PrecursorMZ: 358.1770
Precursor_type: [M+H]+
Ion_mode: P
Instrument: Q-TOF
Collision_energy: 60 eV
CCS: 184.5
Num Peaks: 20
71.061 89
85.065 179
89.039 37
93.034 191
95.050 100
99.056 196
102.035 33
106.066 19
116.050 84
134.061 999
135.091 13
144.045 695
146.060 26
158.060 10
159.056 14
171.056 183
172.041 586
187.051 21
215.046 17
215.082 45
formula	C19H23N3O4
smiles	COC1(CC(=O)N2CCNC(=O)C2Cc2nc3ccccc3o2)CCC1
name	3-[(1,3-benzoxazol-2-yl)methyl]-4-[2-(1-methoxycyclobutyl)acetyl]piperazin-2-one
